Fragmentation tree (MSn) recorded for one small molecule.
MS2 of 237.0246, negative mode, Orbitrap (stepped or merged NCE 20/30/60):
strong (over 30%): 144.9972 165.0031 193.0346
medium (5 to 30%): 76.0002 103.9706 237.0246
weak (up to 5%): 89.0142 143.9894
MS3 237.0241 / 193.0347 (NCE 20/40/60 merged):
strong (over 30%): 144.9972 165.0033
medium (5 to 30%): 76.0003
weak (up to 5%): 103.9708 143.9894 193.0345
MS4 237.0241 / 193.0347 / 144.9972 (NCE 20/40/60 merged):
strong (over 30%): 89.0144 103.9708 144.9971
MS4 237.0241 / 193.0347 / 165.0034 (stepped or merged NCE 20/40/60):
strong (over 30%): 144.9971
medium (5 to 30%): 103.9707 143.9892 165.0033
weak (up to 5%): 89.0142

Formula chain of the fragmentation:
C8H8ClF2N2O2-, minus CO2 gives C7H8ClF2N2-, minus C2H5F gives C5H3ClFN2-
C8H8ClF2N2O2-, minus CO2 gives C7H8ClF2N2-, minus C2H4 gives C5H4ClF2N2-
adduct: [M-H]-
formula: C8H9ClF2N2O2
smiles: Cc1c(Cl)c(C(F)F)nn1C(C)C(=O)O
name: 2-[4-chloro-3-(difluoromethyl)-5-methyl-1H-pyrazol-1-yl]propanoic acid
